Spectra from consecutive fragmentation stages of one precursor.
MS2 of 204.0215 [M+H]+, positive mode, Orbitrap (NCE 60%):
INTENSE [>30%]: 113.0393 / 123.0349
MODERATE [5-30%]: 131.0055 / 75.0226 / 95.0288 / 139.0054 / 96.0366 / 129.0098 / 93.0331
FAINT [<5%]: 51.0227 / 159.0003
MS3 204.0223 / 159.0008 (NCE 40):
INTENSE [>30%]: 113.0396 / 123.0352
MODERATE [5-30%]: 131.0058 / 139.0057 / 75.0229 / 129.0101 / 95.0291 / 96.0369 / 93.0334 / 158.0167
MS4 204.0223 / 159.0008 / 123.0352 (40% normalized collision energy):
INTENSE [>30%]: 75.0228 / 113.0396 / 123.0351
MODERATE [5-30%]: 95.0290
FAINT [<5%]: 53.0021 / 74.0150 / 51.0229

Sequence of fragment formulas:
C8H8ClFNO2+, minus CH3NO gives C7H5ClFO+
Give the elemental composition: C8H7ClFNO2
Compound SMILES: NC(C(=O)O)c1ccc(Cl)c(F)c1
